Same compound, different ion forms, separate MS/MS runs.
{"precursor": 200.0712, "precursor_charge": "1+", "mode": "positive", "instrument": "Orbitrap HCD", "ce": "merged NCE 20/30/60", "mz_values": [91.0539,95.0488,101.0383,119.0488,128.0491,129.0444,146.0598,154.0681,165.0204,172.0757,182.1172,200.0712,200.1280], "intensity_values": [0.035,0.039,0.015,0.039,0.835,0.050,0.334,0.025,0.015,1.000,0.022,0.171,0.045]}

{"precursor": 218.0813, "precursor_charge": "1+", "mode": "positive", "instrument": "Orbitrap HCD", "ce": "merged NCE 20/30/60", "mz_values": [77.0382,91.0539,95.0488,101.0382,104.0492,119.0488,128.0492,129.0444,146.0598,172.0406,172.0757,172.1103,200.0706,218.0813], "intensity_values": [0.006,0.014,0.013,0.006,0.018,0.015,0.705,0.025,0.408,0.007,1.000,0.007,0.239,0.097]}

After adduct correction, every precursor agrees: 217.0745 from 200.0712 as [M+H-H2O]+, 217.0740 from 218.0813 as [M+H]+.
1. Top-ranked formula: C12H11NO3
2. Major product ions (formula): from the [M+H]+ precursor, 200.0706 C12H10NO2+, 172.0757 C11H10NO+, 146.0598 C9H8NO+, 128.0492 C9H6N+
3. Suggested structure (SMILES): CC(C(=O)O)n1ccc2ccccc2c1=O
